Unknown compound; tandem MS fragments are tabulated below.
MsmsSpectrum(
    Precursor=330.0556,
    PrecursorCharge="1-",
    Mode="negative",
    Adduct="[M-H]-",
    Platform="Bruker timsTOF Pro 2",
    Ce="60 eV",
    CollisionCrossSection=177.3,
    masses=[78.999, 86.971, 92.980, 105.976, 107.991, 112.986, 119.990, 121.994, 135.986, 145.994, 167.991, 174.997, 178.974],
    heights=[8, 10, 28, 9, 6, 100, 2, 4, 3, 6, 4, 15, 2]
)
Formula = C13H15F2N3OS2
Smiles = c1(C(C)(C)C)nnc(CNC(=O)c2ccsc2C(F)F)s1
